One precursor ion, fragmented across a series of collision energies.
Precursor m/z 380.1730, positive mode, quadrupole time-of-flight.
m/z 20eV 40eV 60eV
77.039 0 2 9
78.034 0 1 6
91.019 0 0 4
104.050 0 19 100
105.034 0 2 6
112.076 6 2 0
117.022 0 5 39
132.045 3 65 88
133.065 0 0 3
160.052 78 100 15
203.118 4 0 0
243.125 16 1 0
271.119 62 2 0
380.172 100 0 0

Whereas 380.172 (C20H22N5O3+) is the most intense fragment under gentle conditions, 104.050 (C7H6N+) prevails under harsh ones.
{"adduct": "[M+H]+", "fragments": "271.119 C14H15N4O2+; 243.125 C13H15N4O+; 160.052 C8H6N3O+; 132.045 C8H6NO+; 104.050 C7H6N+", "formula": "C20H21N5O3", "smiles": "Cn1nnc2cc(C(=O)N3CCC(C(=O)Nc4ccccc4O)CC3)ccc21"}
